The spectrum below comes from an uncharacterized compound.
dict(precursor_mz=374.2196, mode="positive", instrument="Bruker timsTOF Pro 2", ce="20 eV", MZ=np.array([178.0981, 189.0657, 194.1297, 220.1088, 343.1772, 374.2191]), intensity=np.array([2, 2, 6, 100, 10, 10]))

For [M+H]+ the neutral molecule weighs 374.2196 - 1.0073 = 373.2123.
Formula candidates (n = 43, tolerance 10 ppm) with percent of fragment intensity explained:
C19H27N5O3 +2.5 ppm, 100%
C14H28ClN9O +4.8 ppm, 100%
C14H25F2N9O -7.2 ppm, 100%
Parsimony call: C19H27N5O3 (+2.5 ppm, RDBE 9) beats C14H28ClN9O, which covers the fragments equally but needs more heteroatom kinds.
Product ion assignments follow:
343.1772 C18H23N4O3+, loss of methylamine (CH5N)
220.1088 C11H14N3O2+, loss of C8H14N2O
194.1297 C10H16N3O+, loss of C9H12N2O2
Our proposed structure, Cc1noc(C)c1CC(C)NC(=O)C1CCC(=O)N(C)C1c1cnn(C)c1, matches the formula C19H27N5O3.
Similar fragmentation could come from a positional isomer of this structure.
